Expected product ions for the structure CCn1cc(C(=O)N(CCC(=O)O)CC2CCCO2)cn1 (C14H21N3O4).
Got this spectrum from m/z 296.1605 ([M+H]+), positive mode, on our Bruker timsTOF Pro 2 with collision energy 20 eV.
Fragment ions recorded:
strong (>30%): 123.0558 296.1610 114.0918
medium (5-30%): 156.1027
weak (<5%): 95.0241 278.1500 141.0664
CCS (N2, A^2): 168.0
